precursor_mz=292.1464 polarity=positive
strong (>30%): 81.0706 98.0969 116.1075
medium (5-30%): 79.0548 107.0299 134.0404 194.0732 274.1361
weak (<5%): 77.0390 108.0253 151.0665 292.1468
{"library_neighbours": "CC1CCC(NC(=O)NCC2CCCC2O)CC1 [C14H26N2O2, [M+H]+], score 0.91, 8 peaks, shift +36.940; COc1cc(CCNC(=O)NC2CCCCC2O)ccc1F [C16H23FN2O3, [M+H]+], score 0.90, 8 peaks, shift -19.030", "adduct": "[M+H]+", "neutral_mass": "291.1383", "formula": "C15H18FN3O2", "neutral_losses": "H2O (water) to 274.1361", "diagnostic_ions": "77.0390 = phenyl", "groups": "alcohol; nitrile; urea; benzene ring; aryl fluoride", "smiles": "N#Cc1ccc(F)c(CNC(=O)NC2CCCCC2O)c1", "name": "1-[(5-cyano-2-fluorophenyl)methyl]-3-(2-hydroxycyclohexyl)urea", "instrument": "Bruker timsTOF Pro 2", "collision_energy": "20/40/60 eV combined", "ccs": "171.8"}
